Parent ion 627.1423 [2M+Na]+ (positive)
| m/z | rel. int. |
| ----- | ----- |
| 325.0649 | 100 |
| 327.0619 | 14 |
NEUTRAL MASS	302.0759
FORMULA	C12H18N2O3S2
FRAGMENTS	325.0649 C12H18N2NaO3S2+
INSTRUMENT	Bruker timsTOF Pro 2
COLLISION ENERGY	60 eV
CCS	230.6
